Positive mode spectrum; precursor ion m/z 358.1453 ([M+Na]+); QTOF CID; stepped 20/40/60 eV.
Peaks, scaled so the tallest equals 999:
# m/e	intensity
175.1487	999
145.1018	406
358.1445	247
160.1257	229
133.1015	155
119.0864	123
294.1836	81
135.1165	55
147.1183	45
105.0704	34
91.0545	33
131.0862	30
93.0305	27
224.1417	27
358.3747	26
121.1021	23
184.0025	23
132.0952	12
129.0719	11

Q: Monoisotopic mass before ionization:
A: 335.1555
Q: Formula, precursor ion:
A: C18H25NNaO3S+
Q: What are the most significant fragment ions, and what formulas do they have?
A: 175.1487 C13H19+; 160.1257 C12H16+; 145.1018 C11H13+
Q: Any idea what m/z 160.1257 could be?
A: C12H16+
Q: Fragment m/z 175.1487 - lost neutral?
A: C5H6NNaO3S
Q: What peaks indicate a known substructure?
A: 91.0545 = benzyl/tropylium
Q: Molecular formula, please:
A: C18H25NO3S
Q: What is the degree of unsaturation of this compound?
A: 7
Q: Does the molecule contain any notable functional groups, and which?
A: sulfone; benzene ring
Q: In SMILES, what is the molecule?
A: Cc1cc(CS(=O)(=O)Cc2c(C)cc(C(C)(C)C)cc2C)no1
